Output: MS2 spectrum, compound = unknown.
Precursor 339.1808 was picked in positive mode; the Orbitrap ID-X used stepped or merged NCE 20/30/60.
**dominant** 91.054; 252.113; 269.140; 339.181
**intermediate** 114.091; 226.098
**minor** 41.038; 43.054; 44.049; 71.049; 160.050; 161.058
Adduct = [M+H]+
Neutral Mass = 338.1743
Precursor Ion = C19H23N4O2+
Formula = C19H22N4O2
Smiles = CCCC(=O)NCCn1c(=O)n(Cc2ccccc2)c2cccnc21
Name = N-(2-{1-BENZYL-2-OXO-1H,2H,3H-IMIDAZO[4,5-B]PYRIDIN-3-YL}ETHYL)BUTANAMIDE
